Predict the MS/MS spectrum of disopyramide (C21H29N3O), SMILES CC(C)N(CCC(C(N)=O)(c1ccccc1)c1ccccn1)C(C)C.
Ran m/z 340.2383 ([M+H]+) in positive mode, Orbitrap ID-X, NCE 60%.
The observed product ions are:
> (194.096) 999 [C14H12N+]
> (195.104) 767 [C14H13N+]
> (118.065) 106 [C8H8N+]
> (221.108) 43 [C15H13N2+]
> (167.073) 30 [C12H9N+]
> (193.089) 24 [C14H11N+]
